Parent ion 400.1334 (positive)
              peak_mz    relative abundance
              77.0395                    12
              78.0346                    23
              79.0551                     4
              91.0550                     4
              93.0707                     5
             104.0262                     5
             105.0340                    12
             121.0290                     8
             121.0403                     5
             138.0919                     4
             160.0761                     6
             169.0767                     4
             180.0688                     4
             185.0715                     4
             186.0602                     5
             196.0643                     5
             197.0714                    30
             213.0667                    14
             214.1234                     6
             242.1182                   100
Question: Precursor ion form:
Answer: [M+H]+
Question: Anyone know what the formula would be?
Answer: C20H21N3O4S
Question: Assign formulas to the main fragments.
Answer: 197.0714 C12H9N2O+; 105.0340 C7H5O+; 78.0346 C5H4N+
Question: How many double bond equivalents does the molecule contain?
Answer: 12
Question: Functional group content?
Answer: amide, alcohol, sulfonamide, benzene ring, pyridine, pyrrolidine
Question: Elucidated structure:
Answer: O=C(Nc1ccccn1)c1ccc(S(=O)(=O)N2CC3CC4CC3C2C4O)cc1
Question: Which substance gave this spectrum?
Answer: 4-({2-hydroxy-4-azatricyclo[4.2.1.0,3,7]nonan-4-yl}sulfonyl)-N-(pyridin-2-yl)benzamide
Question: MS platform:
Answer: Bruker timsTOF Pro 2
Question: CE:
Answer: 60 eV
Question: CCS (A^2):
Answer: 204.0
